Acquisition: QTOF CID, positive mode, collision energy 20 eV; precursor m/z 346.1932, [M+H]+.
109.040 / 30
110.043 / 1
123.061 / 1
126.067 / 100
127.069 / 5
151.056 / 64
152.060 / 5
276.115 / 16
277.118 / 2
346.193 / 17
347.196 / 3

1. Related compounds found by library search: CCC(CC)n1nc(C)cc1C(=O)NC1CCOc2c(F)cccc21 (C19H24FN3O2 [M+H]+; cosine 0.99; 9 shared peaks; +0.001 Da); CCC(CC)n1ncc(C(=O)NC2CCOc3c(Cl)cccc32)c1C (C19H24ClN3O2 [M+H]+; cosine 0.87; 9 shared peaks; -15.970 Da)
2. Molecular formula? C19H24FN3O2
3. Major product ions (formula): 276.115 C14H15FN3O2+, 151.056 C9H8FO+, 126.067 C5H8N3O+
4. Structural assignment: C1CC(NC(=O)c2cc(C)nn2C(CC)CC)c2cc(F)ccc2O1
